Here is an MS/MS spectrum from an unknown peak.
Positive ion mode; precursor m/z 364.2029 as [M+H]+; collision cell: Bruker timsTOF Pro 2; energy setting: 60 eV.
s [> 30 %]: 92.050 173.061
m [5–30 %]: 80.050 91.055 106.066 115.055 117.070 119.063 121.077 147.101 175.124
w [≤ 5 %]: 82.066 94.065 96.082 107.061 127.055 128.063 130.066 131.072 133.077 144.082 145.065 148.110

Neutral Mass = 363.1947
Fragments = 173.061 C11H9O2+; 117.070 C9H9+; 115.055 C9H7+; 92.050 C6H6N+; 80.050 C5H6N+
Formula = C22H25N3O2
Name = 3,7-dimethyl-N-{1-[(pyridin-4-yl)methyl]piperidin-4-yl}-1-benzofuran-2-carboxamide
Smiles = Cc1c(C(=O)NC2CCN(Cc3ccncc3)CC2)oc2c(C)cccc12
